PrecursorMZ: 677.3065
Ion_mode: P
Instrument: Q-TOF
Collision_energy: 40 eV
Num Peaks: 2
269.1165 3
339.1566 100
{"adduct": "[2M+H]+", "formula": "C17H18N6O2"}
